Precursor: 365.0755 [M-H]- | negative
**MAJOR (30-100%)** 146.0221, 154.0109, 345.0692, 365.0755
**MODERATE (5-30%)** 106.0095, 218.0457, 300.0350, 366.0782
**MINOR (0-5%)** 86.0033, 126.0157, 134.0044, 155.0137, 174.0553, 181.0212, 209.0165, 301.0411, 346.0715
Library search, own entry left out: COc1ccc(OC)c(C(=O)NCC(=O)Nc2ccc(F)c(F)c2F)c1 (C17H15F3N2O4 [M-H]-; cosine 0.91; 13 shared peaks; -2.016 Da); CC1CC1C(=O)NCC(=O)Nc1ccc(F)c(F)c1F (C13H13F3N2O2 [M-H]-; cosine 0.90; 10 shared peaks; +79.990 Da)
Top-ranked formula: C17H13F3N2O4
Annotated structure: O=C(CNC(=O)c1cccc2c1OCCO2)Nc1ccc(F)c(F)c1F
Which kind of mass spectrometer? Bruker timsTOF Pro 2
Which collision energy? stepped 20/40/60 eV
Collision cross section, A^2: 179.2
